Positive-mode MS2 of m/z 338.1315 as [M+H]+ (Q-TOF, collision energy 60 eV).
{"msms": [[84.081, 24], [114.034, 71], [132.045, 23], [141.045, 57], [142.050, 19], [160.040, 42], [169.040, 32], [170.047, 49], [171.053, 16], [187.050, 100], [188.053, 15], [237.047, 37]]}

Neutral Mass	337.1238
Formula	C16H17F2N3O3
Fragments	187.050 C10H7N2O2+, 170.047 C10H6N2O+, 141.045 C9H5N2+
Groups	amide; alcohol; benzene ring; piperidine; pyrazole
Smiles	O=C(c1c[nH]nc1-c1cccc(OC(F)F)c1)N1CCC(O)CC1
